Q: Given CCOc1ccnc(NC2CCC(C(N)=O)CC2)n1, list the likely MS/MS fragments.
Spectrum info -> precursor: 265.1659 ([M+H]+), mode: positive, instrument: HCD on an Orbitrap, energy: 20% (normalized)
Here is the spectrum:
(265.1660, 100) C13H21N4O2+|(126.0911, 35) C7H12NO+|(140.0816, 17) C6H10N3O+|(248.1395, 7) C13H18N3O2+|(83.0852, 3) C6H11+|(112.0503, 3) C4H6N3O+|(237.1347, 3) C11H17N4O2+.
